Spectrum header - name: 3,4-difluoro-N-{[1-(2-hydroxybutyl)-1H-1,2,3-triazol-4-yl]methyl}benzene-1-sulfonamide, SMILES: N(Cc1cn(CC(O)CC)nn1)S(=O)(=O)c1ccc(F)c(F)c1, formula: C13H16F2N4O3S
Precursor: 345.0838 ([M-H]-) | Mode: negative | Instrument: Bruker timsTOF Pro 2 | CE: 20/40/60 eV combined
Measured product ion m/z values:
87.0101 = 2; 113.0196 = 32
128.0313 = 7; 176.9827 = 32 = C6H3F2O2S-
191.9932 = 51 = C6H4F2NO2S-; 203.0740 = 14
206.0111 = 7 = C7H6F2NO2S-; 243.0222 = 2
259.0371 = 5; 267.0348 = 3
273.0279 = 4 = C9H7F2N4O2S-; 287.0410 = 2
345.0824 = 100 = C13H15F2N4O3S-
